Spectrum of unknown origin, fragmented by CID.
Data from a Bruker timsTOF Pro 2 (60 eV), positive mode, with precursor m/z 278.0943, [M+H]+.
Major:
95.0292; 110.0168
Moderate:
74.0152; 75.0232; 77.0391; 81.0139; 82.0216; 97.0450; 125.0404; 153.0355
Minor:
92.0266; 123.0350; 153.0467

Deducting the [M+H]+ adduct from the precursor gives 278.0943 - 1.0073 = 277.0870 Da.
Only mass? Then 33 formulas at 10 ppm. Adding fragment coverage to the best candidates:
C10H13F2N3O4 -1.4 ppm, 100%
C13H12FN3O3 +2.7 ppm, 100%
C11H17FNO4P -3.2 ppm, 100%
C11H14F3N3S +3.5 ppm, 100%
Tie-break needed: C13H12FN3O3 = C10H13F2N3O4 on fragment coverage. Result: C13H12FN3O3 (+2.7 ppm, RDBE 9).
Subformula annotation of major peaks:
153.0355 C8H6FO2+, loss of C5H7N3O
125.0404 C7H6FO+, loss of C6H7N3O2
97.0450 C6H6F+, loss of C7H7N3O3
95.0292 C6H4F+, loss of C7H9N3O3
82.0216 C5H3F+, loss of C8H10N3O3
81.0139 C5H2F+, loss of C8H11N3O3
77.0391 C6H5+, loss of C7H8FN3O3; phenyl
75.0232 C6H3+, loss of C7H10FN3O3
Match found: C13H12FN3O3 / COc1cc(C(=O)Nc2cc(C)[nH]c(=O)n2)ccc1F
